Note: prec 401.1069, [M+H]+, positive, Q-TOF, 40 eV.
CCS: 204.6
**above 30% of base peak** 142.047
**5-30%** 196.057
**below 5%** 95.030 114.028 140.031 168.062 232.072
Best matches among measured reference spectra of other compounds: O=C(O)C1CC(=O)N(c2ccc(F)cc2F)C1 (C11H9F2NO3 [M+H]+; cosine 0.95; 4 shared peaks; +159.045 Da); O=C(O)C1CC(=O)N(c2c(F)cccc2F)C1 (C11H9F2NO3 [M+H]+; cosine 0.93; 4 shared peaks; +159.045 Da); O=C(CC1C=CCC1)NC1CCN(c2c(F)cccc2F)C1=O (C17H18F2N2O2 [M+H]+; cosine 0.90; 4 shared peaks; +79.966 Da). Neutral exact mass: 400.0983. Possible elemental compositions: C15H21F4N2O2PS (-0.3 ppm), C19H14F2N4O4 (+3.3 ppm), C21H20O6S (+3.9 ppm); 206 CHNOPSFCl formulas within 10 ppm. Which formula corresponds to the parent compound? C19H14F2N4O4. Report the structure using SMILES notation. O=C(Nc1ccc(-c2noc(=O)[nH]2)cc1)C1CC(=O)N(c2ccc(F)cc2F)C1.
